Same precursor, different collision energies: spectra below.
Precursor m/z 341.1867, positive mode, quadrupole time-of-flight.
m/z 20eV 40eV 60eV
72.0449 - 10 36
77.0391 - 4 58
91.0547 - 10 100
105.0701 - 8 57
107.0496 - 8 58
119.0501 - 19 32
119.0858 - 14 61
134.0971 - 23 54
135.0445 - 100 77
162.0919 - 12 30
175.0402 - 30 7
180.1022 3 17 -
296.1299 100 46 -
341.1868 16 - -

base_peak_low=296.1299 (C18H18NO3+); base_peak_high=91.0547 (C7H7+)
adduct	[M+H]+
fragments	296.1299 C18H18NO3+, 180.1022 C10H14NO2+, 175.0402 C10H7O3+, 162.0919 C10H12NO+, 135.0445 C8H7O2+, 134.0971 C9H12N+, 119.0501 C8H7O+, 107.0496 C7H7O+
formula	C20H24N2O3
smiles	Cc1ccc(NC(=O)COc2cc(C(=O)N(C)C)ccc2C)cc1C
